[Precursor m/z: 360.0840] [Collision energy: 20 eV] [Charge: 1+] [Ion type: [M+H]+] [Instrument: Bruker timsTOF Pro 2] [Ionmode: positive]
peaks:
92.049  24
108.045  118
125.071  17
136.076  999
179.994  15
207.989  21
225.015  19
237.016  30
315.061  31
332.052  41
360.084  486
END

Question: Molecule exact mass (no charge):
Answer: 359.0762
Question: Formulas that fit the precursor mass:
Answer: C25H13NS (-0.4 ppm), C17H17N3O2S2 (+1.4 ppm), C17H14FN3O3S (+7.6 ppm); 117 CHNOPSFCl formulas within 10 ppm
Question: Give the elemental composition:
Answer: C17H17N3O2S2
Question: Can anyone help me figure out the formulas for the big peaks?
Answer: 332.052 C15H14N3O2S2+; 237.016 C10H9N2OS2+; 136.076 C8H10NO+; 108.045 C6H6NO+
Question: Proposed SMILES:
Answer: n1c(CC(=O)NCc2cccnc2OCC)csc1-c1ccsc1
